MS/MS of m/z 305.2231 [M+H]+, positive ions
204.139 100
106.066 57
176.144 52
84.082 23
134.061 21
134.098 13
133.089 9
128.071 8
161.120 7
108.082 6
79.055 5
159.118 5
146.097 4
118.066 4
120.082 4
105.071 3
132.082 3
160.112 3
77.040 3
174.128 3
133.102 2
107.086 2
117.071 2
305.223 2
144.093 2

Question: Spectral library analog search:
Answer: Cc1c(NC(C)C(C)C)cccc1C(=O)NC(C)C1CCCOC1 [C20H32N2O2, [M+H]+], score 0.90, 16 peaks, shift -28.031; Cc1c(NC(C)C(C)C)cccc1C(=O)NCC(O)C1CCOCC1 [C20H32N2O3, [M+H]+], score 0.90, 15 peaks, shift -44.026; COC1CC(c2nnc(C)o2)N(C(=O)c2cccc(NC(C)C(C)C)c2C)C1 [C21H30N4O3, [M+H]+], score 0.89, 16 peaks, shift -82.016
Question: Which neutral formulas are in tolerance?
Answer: C11H28N8S (+0.2 ppm), C18H28N2O2 (+2.5 ppm), C17H33ClO2 (-3.6 ppm); 9 CHNOPSFCl formulas within 10 ppm
Question: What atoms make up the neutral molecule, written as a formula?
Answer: C18H28N2O2
Question: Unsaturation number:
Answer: 6
Question: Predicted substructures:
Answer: amide; alcohol; aniline nitrogen; benzene ring; piperidine
Question: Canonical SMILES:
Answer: Cc1c(NC(C)C(C)C)cccc1C(=O)N1CCC(O)CC1
Question: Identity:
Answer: 1-{2-methyl-3-[(3-methylbutan-2-yl)amino]benzoyl}piperidin-4-ol
Question: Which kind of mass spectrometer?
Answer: Bruker timsTOF Pro 2
Question: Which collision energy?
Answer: 40 eV
Question: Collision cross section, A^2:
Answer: 181.8
